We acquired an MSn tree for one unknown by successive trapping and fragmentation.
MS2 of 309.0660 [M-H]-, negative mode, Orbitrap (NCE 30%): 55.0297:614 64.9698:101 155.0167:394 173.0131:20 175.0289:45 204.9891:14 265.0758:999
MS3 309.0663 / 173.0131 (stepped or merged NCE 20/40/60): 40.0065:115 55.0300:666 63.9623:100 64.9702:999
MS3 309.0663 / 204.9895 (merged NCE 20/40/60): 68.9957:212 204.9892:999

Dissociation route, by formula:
C12H13N4O4S-, minus C8H8O2 gives C4H5N4O2S-
What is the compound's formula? C12H14N4O4S
Can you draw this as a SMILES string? c1c(S(=O)(=O)NCc2nncn2C)ccc(C(=O)O)c1C
